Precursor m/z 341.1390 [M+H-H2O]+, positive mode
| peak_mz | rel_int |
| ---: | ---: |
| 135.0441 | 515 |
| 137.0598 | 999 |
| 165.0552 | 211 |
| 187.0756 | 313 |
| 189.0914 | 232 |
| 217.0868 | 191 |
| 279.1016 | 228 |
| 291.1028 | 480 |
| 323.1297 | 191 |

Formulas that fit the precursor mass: C13H28ClN2O5P (-0.4 ppm), C20H22O6 (+1.8 ppm), C21H18N4O2 (-1.9 ppm), C16H26F4S2 (+3.0 ppm), C15H23ClN4O4 (+4.2 ppm); 40 CHNOPSFCl formulas within 5 ppm. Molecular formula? C20H22O6. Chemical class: Fatty Acyls / Fatty acid esters. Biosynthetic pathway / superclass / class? Terpenoids; Sesquiterpenoids; Guaiane sesquiterpenoids. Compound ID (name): Deoxypumilin. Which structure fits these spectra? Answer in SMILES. C=C1C(=O)OC2C3C(C)=CC(=O)C3=C(C)C(OC(=O)C(C)=CC)C(O)C12. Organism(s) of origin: Blainvillea acmella. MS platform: Orbitrap ID-X. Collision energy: NCE 30%.
